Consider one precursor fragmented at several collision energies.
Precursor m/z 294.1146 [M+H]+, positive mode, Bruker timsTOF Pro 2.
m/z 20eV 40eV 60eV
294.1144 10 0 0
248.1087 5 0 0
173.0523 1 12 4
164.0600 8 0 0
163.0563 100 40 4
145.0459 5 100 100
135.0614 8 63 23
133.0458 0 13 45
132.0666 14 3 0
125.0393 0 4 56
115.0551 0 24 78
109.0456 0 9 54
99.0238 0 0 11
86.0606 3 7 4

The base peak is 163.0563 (C10H8FO+) when the collision energy is low and 145.0459 (C10H6F+) when it is high.
{"fragments": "163.0563 C10H8FO+; 145.0459 C10H6F+; 135.0614 C9H8F+; 133.0458 C9H6F+; 132.0666 C5H10NO3+; 109.0456 C7H6F+", "formula": "C15H16FNO4", "smiles": "O=C(O)C1CN(C(=O)C2CC2c2ccc(F)cc2)CCO1"}
